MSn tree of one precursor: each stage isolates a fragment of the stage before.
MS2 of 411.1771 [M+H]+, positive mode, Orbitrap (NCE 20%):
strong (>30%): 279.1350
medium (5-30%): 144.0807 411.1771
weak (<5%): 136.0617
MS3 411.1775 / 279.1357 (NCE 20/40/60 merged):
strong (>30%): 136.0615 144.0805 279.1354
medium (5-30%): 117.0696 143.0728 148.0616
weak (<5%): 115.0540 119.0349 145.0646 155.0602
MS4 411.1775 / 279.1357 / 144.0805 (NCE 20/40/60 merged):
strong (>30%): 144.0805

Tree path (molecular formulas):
C20H23N6O4+, minus C5H8O4 gives C15H15N6+, minus C5H5N5 gives C10H10N+
{"formula": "C20H22N6O4", "smiles": "OCC1OC(n2cnc3c(NCCc4c[nH]c5ccccc45)ncnc32)C(O)C1O", "name": "A2AR-agonist-1"}
